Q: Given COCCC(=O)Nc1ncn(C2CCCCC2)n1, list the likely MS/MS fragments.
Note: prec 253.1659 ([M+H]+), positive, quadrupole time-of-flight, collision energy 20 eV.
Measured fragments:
83.086	4
85.051	79
87.044	3
139.062	11
167.130	100
171.088	64
221.140	7
235.156	3
253.166	54
